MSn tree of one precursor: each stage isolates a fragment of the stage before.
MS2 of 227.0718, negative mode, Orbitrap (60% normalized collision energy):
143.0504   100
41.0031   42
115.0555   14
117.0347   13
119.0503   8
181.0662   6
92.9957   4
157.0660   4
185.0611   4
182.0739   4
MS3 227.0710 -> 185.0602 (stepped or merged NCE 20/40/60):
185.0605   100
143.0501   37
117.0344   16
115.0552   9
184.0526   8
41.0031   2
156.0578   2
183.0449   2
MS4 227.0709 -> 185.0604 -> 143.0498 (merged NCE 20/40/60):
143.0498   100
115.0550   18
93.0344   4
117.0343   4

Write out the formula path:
C14H11O3- -(C2H2O)-> C12H9O2- -(C2H2O)-> C10H7O-
{"adduct": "[M-H]-", "formula": "C14H12O3", "name": "resveratrol", "smiles": "Oc1ccc(C=Cc2cc(O)cc(O)c2)cc1"}
